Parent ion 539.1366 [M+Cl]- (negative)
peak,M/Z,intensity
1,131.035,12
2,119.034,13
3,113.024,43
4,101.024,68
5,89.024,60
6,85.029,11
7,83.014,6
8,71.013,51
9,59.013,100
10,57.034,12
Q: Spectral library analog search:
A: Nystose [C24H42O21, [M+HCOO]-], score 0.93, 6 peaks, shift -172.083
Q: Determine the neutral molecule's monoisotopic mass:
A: 504.1690
Q: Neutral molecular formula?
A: C18H32O16
Q: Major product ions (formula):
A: 131.035 C5H7O4-; 119.034 C4H7O4-; 113.024 C5H5O3-; 101.024 C4H5O3-; 89.024 C3H5O3-; 71.013 C3H3O2-; 59.013 C2H3O2-; 57.034 C3H5O-
Q: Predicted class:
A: Organic oxygen compounds > Organooxygen compounds > Carbohydrates and carbohydrate conjugates
Q: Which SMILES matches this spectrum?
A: OCC1OC(OC2C(O)C(CO)OC2(CO)OC2OC(CO)C(O)C(O)C2O)C(O)C(O)C1O
Q: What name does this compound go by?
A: Melezitose
Q: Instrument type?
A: Orbitrap ID-X
Q: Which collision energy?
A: NCE 60%
